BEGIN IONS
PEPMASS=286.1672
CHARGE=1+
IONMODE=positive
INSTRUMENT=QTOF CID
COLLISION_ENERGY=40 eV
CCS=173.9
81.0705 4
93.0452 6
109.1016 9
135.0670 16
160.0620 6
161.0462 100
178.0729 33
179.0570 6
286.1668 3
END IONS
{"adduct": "[M+H]+", "neutral_mass": "285.1590", "precursor_ion": "C15H20N5O+", "fragments": "178.0729 C7H8N5O+, 161.0462 C7H5N4O+, 160.0620 C7H6N5+, 135.0670 C6H7N4+, 109.1016 C8H13+, 81.0705 C6H9+", "formula": "C15H19N5O", "rdbe": "9", "groups": "amide, pyrimidine", "smiles": "Cc1ccnc2nc(C(=O)NCC3CC4CCC3C4)nn12"}
